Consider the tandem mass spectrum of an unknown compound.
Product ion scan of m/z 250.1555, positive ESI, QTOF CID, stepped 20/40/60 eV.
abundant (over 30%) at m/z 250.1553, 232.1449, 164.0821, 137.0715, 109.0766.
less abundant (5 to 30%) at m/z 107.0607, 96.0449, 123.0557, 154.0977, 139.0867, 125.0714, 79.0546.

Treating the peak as [M+H]+ leaves a neutral of 250.1555 - 1.0073 = 249.1482 Da.
Of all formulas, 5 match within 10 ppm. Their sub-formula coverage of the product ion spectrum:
C13H19N3O2 +2.0 ppm, 100%
C10H20FN3O3 -2.6 ppm, 28%
C11H24NO3P -4.6 ppm, 28%
C8H20ClN7 +5.4 ppm, 39%
The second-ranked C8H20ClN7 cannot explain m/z 232.1449, whereas C13H19N3O2 assigns it as C13H18N3O+.
Formula C13H19N3O2 matches the most product ion signal (+2.0 ppm, 6 rings plus double bonds).
With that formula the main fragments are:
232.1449 C13H18N3O+, loss of water (H2O)
164.0821 C8H10N3O+, loss of C5H10O
137.0715 C7H9N2O+, loss of C6H11NO
109.0766 C6H9N2+, loss of C7H11NO2
107.0607 C6H7N2+, loss of C7H13NO2
Structural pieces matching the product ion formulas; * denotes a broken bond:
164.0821 *CN1Cc2nc(C)nc(O)c2C1
137.0715 *Cc1nc(C)nc(O)c1C*
Assigned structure Cc1nc(O)c2c(n1)CN(CC(O)C1CCC1)C2; molecular formula C13H19N3O2.
